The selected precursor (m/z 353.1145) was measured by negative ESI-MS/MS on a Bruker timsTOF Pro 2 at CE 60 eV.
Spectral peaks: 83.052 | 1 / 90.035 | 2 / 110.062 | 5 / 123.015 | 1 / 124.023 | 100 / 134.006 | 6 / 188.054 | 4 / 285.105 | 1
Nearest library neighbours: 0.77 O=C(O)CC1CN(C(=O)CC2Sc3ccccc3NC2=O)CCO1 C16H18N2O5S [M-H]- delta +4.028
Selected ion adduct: [M-H]-
Exact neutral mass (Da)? 354.1214
Formula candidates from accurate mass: C17H20F2N2O2S (+1.2 ppm), C14H21F3N2O3S (-2.0 ppm), C12H15FN8O4 (+4.9 ppm), C15H14N8O3 (+8.2 ppm), C12H18F4N6S (-9.0 ppm); 96 CHNOPSFCl formulas within 10 ppm
From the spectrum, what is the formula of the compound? C17H20F2N2O2S
Assigned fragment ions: 188.054 C11H10NS-; 124.023 C6H6NS-
Give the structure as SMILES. c1(SC(F)F)ccccc1NC(=O)C1CCN(C(=O)C2CC2)CC1
